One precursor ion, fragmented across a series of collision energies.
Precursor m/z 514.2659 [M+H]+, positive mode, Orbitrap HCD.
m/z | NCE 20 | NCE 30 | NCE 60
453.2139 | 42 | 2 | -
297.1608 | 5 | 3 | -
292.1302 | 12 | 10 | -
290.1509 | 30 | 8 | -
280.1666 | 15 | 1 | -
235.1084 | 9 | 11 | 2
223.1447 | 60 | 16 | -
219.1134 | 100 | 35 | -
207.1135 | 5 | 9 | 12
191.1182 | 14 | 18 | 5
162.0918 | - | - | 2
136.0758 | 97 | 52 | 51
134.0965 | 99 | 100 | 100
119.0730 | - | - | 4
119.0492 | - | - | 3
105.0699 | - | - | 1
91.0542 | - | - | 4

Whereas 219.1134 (C12H15N2O2+) is the most intense fragment under gentle conditions, 134.0965 (C9H12N+) prevails under harsh ones.
{"fragments": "453.2139 C24H29N4O5+, 292.1302 C14H18N3O4+, 290.1509 C15H20N3O3+, 280.1666 C14H22N3O3+, 235.1084 C12H15N2O3+, 223.1447 C12H19N2O2+, 219.1134 C12H15N2O2+, 207.1135 C11H15N2O2+", "formula": "C26H35N5O6", "class": "Carboxylic acids and derivatives / Amino acids, peptides, and analogues", "smiles": "CC(NC(=O)C(N)Cc1ccc(O)cc1)C(=O)NCC(=O)N(C)C(Cc1ccccc1)C(=O)NCCO", "name": "DAMGO"}
